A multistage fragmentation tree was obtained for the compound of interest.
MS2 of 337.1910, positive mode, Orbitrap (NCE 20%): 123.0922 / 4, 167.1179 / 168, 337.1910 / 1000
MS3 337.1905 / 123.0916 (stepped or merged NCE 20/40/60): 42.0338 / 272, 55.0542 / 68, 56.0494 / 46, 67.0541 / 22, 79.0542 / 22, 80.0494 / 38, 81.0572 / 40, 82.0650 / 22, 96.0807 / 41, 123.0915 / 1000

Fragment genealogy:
C21H25N2O2+, minus C14H14O2 gives C7H11N2+
How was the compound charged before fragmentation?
[M+H]+
Chemical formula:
C21H24N2O2
Compound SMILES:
c1cccc(-c2ccc(OCC(O)Cn3nc(C)c(C)c3C)cc2)c1
